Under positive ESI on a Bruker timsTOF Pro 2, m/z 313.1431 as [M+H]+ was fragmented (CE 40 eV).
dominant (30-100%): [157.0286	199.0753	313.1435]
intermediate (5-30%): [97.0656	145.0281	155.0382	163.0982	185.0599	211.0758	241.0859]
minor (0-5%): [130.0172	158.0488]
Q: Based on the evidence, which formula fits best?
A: C14H21ClN4O2
Q: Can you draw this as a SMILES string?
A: CC1(C)CN(c2ncnc(N)c2Cl)CC2(CCCOC2)O1
